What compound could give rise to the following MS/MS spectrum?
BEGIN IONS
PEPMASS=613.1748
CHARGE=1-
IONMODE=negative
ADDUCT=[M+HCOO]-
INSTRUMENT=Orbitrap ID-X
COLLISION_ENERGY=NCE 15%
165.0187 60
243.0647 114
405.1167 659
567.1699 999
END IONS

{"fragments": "567.1699 C26H31O14-, 405.1167 C20H21O9-, 243.0647 C14H11O4-, 165.0187 C8H5O4-", "formula": "C26H32O14", "smiles": "OCC1OC(Oc2cc(O)cc(C=Cc3ccc(OC4OC(CO)C(O)C(O)C4O)cc3O)c2)C(O)C(O)C1O", "name": "Mulberroside A", "main_genus": "Morus"}
